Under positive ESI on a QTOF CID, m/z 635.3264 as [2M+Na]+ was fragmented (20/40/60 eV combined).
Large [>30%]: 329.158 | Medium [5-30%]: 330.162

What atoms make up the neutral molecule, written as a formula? C15H22N4O3. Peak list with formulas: 329.158 C15H22N4NaO3+.
